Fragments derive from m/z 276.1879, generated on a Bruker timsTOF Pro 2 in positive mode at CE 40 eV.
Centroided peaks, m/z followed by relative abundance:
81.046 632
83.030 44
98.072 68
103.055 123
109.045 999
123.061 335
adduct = [M+H]+
precursor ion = C16H23FN3+
fragments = 123.061 C8H8F+, 109.045 C7H6F+, 81.046 C4H5N2+
diagnostic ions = 109.045 = fluorobenzyl
formula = C16H22FN3
rdbe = 7
smiles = CC(C)(C)CC(NCc1ncc[nH]1)c1ccc(F)cc1
